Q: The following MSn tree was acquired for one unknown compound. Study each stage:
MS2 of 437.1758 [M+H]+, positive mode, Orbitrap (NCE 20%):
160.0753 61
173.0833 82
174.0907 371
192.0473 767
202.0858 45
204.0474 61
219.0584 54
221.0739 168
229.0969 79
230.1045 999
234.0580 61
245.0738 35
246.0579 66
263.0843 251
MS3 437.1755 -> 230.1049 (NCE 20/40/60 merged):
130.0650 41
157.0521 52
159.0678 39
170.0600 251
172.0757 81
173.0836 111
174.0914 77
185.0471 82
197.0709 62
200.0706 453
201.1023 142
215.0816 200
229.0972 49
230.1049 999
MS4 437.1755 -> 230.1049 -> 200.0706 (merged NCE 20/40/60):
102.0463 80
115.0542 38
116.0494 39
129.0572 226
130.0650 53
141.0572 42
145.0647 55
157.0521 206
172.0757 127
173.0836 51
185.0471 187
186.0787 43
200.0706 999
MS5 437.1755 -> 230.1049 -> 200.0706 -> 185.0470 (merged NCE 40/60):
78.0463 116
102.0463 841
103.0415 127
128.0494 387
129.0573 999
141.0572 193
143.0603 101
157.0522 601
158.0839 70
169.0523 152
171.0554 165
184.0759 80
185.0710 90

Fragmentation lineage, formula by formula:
C22H25N6O2S+ -(C9H11N4S)-> C13H14N2O2+ -(CH4N)-> C12H10NO2+ -(CH3)-> C11H7NO2+
- Which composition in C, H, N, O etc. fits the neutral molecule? C22H24N6O2S
- What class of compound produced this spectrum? Azoles / Tetrazoles
- Can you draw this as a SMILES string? CCc1ccccc1-n1nnnc1SCC(=O)NCCc1c[nH]c2cc(OC)ccc12
